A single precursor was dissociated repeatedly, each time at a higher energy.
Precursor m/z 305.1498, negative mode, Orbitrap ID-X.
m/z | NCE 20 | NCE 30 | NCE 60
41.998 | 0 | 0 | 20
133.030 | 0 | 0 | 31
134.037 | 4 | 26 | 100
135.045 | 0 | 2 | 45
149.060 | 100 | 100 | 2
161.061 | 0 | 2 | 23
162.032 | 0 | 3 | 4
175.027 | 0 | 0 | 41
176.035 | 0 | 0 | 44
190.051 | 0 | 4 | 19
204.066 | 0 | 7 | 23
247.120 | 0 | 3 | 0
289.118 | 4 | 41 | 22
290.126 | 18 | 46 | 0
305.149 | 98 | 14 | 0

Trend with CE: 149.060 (C9H9O2-) dominant early, 134.037 (C8H6O2-) dominant late.
{"adduct": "[M-H]-", "fragments": "290.126 C15H18N2O4-, 289.118 C15H17N2O4-, 204.066 C11H10NO3-, 190.051 C10H8NO3-, 176.035 C9H6NO3-, 175.027 C9H5NO3-, 161.061 C10H9O2-, 149.060 C9H9O2-", "formula": "C16H22N2O4", "smiles": "O(C)c1cc(C=CC(=O)NCCCCNC(C)=O)ccc1O"}
